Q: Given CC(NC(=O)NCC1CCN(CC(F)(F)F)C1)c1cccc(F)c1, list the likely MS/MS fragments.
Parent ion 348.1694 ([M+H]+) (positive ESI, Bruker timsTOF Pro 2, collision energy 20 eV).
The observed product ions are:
[123.061, 5%]
[140.088, 8%]
[166.085, 2%] [C7H11F3N+]
[183.111, 8%] [C7H14F3N2+]
[209.091, 100%] [C8H12F3N2O+]
[226.117, 2%] [C8H15F3N3O+]
[348.170, 13%] [C16H22F4N3O+]
